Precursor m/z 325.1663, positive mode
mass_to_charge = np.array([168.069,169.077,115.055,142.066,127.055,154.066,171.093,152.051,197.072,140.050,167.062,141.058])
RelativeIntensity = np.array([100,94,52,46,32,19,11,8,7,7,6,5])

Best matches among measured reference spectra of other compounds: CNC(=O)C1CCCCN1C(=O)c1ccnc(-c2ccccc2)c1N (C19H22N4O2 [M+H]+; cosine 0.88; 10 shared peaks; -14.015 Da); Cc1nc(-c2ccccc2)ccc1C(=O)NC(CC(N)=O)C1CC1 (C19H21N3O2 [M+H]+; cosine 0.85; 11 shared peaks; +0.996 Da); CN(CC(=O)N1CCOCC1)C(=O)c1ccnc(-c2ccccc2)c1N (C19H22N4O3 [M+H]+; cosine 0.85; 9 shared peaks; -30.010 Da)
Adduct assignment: [M+H]+
Candidate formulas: C18H20N4O2 (+1.2 ppm), C10H21F5N4O2 (+1.7 ppm), C10H24N6O4S (+3.2 ppm), C14H26ClFN2O3 (-7.9 ppm); 34 CHNOPSFCl formulas within 10 ppm
What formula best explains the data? C18H20N4O2
Which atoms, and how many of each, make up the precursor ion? C18H21N4O2+
Enter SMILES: Nc1c(C(=O)N(C)C2CCN(C)C2=O)ccnc1-c1ccccc1
Instrument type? Bruker timsTOF Pro 2
Energy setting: 60 eV
Collision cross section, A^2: 179.4
